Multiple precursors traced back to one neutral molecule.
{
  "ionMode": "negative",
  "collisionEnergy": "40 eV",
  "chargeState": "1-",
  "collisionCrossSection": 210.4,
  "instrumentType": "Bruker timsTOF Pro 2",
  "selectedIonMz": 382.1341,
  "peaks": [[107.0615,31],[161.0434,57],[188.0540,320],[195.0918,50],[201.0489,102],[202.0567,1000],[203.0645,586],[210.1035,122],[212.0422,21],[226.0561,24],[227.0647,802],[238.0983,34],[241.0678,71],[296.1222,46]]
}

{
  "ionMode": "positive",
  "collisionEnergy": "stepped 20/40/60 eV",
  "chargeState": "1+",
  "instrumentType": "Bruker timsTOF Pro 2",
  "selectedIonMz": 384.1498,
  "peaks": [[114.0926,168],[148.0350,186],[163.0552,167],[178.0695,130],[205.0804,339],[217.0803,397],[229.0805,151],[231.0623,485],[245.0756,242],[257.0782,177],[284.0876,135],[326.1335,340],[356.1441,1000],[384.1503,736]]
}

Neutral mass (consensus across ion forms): 383.1414 from 382.1341 as [M-H]-, 383.1425 from 384.1498 as [M+H]+
What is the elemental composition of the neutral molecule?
C19H21N5O2S
Top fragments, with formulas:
from the [M+H]+ precursor, 205.0804 C11H13N2S+
What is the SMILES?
Cc1ccc(-c2csc(NC(=O)c3cn(CC4(C)COC4)nn3)n2)cc1C
Name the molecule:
N-[4-(3,4-dimethylphenyl)-1,3-thiazol-2-yl]-1-[(3-methyloxetan-3-yl)methyl]-1H-1,2,3-triazole-4-carboxamide
